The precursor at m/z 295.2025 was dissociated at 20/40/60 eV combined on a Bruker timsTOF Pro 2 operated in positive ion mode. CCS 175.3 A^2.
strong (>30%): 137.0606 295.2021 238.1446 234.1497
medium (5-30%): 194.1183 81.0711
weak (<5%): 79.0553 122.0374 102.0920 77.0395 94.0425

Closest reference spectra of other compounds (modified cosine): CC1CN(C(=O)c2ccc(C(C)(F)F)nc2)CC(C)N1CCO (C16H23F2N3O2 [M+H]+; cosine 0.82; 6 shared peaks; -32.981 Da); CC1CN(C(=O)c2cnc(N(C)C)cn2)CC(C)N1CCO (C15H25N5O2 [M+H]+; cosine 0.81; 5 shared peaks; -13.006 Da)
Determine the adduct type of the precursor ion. [M+H]+
Formula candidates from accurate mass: C9H26N8OS (+0.7 ppm), C16H26N2O3 (+3.0 ppm), C14H28F2N2S (+3.7 ppm); 14 CHNOPSFCl formulas within 10 ppm
What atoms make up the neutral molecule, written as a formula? C16H26N2O3
Inferred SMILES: CCc1oc(C(=O)N2CC(C)N(CCO)C(C)C2)cc1C
